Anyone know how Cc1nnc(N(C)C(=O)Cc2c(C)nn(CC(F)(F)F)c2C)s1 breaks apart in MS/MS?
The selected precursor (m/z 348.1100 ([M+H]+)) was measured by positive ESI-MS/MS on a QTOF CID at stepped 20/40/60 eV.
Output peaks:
- Minor, up to 5%: 89.0177 108.0689 150.0531
- Moderate, 5 to 30%: 124.0374 348.1112
- Major, over 30%: 130.0439 191.0796 219.0746
